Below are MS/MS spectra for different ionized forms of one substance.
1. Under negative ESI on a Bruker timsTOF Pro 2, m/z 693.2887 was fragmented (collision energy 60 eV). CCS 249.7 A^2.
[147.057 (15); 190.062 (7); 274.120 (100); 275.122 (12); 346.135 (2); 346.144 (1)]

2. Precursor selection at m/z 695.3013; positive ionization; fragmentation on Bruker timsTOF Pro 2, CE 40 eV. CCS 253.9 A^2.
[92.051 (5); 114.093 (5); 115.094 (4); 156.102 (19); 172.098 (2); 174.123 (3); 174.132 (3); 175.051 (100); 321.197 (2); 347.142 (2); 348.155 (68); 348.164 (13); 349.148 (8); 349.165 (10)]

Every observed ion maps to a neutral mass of 347.1480 from 693.2887 as [2M-H]-, 347.1470 from 695.3013 as [2M+H]+.
1. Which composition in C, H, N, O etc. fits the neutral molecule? C17H21N3O5
2. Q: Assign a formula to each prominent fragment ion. from the [2M-H]- precursor, 274.120 C14H16N3O3-; 190.062 C9H8N3O2-; 147.057 C8H7N2O-
3. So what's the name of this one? 3-[1-(3-methyl-2-oxo-2,3-dihydro-1H-1,3-benzodiazol-5-yl)-N-[(oxolan-2-yl)methyl]formamido]propanoic acid
4. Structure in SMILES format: Cn1c(=O)[nH]c2ccc(C(=O)N(CCC(=O)O)CC3CCCO3)cc21
